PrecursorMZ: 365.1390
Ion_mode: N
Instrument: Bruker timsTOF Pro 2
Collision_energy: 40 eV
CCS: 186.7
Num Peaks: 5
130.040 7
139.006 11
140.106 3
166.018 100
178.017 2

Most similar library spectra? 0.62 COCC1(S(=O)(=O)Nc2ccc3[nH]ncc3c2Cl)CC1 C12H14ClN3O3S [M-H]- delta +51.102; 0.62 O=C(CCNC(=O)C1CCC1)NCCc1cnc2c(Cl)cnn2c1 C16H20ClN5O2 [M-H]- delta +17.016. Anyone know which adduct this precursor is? [M+HCOO]-. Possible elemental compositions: C16H21ClN4O (+1.3 ppm), C21H20O3 (-1.4 ppm), C14H17FN6O2 (+3.4 ppm); 46 CHNOPSFCl formulas within 10 ppm. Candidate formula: C16H21ClN4O. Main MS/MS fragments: 166.018 C7H5ClN3-; 130.040 C7H4N3-. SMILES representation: CC(C)(C(=O)NCCc1cnc2c(Cl)cnn2c1)C1CCC1.
